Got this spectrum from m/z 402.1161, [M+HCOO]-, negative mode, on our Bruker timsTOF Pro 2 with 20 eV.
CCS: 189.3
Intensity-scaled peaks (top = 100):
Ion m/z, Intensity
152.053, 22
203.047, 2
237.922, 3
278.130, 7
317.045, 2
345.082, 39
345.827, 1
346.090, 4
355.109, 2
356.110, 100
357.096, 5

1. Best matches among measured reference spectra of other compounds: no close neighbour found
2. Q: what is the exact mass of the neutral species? 357.1181
3. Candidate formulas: C15H23N3O3S2 (-0.5 ppm), C15H21ClFN5S (-3.2 ppm), C15H26ClF2NS2 (+4.4 ppm), C14H22ClF2NO5 (+6.8 ppm), C16H13F2N7O (+8.2 ppm); 78 CHNOPSFCl formulas within 10 ppm
4. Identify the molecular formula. C15H23N3O3S2
5. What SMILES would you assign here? CS(=O)(=O)N1CCCC1CNC(=O)N1CCCC1c1cccs1
